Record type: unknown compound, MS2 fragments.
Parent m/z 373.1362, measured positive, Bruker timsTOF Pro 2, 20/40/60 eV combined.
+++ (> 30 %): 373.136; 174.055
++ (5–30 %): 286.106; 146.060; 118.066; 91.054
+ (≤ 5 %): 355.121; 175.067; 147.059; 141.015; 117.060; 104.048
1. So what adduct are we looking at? [M+H]+
2. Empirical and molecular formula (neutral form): C20H18F2N2O3
3. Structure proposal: O=C1CCc2cc(C(=O)N3CCOC(c4ccc(F)cc4F)C3)ccc2N1
